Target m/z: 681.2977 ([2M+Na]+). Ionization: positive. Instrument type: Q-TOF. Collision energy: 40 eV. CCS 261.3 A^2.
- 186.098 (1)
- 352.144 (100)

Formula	C18H20FN3O2
